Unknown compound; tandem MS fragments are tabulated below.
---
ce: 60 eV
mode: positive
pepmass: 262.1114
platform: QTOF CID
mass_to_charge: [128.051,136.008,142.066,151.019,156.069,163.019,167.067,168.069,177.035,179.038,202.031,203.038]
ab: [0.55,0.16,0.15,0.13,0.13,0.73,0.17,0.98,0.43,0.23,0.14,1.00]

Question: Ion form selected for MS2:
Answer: [M+H]+
Question: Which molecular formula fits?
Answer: C14H16ClN3
Question: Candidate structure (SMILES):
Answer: NC(CNc1ccnc2cc(Cl)ccc12)C1CC1
